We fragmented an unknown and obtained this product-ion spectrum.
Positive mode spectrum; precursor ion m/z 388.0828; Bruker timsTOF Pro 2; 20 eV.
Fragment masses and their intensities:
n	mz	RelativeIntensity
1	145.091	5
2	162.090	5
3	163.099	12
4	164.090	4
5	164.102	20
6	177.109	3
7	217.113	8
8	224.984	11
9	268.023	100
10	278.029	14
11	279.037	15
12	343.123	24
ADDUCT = [M+H]+
FORMULA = C17H16F3NO4S
SMILES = O=S(=O)(c1ccccc1OC(F)(F)F)N1CCOCC1c1ccccc1
